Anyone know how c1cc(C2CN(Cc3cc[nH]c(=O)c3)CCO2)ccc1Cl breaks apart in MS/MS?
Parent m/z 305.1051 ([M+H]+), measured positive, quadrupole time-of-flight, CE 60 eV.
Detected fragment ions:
{"Mz": [80.0502,91.0420,103.0548,108.0451,109.0528,117.0576,125.0158,130.0657,164.0267,166.0424,180.0806,190.0655],
 "intensity": [62,6,15,7,8,6,15,100,15,12,12,10],
 "annotation": ["C5H6N+","C6H5N+","C8H7+","C6H6NO+","","C8H7N+","C7H6Cl+","C9H8N+","C9H7ClN+","C9H9ClN+","",""]}
